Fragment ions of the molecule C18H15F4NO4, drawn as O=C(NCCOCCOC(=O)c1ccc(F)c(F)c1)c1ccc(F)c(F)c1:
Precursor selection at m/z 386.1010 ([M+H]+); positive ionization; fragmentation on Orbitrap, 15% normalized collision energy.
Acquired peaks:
184.057 / 100 "C9H8F2NO+"; 185.041 / 92 "C9H7F2O2+"; 232.097 / 10
